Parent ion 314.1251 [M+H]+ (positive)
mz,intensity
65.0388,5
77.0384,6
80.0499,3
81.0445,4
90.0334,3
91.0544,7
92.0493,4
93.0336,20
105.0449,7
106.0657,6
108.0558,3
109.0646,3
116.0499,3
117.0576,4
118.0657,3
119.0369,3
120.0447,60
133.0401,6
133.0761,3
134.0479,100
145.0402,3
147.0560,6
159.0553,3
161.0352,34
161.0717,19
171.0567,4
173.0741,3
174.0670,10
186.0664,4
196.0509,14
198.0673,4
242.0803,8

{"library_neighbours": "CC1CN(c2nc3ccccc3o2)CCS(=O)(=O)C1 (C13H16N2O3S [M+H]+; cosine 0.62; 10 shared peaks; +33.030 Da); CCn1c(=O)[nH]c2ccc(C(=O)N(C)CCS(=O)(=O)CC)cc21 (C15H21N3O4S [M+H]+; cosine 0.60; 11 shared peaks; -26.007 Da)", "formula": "C15H15N5O3", "fragments": "120.0447 C7H6NO+, 106.0657 C7H8N+, 93.0336 C6H5O+, 77.0384 C6H5+, 65.0388 C5H5+", "diagnostic_ions": "77.0384 = phenyl", "groups": "phenol; aniline nitrogen; benzene ring; imidazole; pyrimidine", "smiles": "Cn1c(=O)c2c(nc3n2CCN3c2ccccc2O)n(C)c1=O", "instrument": "Bruker timsTOF Pro 2", "collision_energy": "60 eV", "ccs": "170.9"}
